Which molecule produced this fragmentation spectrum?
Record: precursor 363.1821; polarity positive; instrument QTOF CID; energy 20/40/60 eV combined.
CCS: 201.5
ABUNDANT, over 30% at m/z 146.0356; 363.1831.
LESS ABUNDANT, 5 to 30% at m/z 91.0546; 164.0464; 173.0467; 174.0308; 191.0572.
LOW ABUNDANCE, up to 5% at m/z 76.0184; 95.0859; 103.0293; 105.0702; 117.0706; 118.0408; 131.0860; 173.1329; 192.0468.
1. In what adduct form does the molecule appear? [M+H]+
2. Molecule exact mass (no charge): 362.1743
3. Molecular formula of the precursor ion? C21H23N4O2+
4. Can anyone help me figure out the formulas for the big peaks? 174.0308 C8H4N3O2+; 146.0356 C7H4N3O+; 91.0546 C7H7+
5. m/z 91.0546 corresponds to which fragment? C7H7+
6. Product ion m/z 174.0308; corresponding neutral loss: C13H19N
7. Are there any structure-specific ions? 91.0546 = benzyl/tropylium
8. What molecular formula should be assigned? C21H22N4O2
9. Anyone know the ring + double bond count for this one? 13
10. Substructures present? amide, benzene ring, pyridine, pyrimidine
11. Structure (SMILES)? O=C(NCC1CCC(c2ccccc2)CC1)c1cc2c(=O)[nH]cnc2cn1
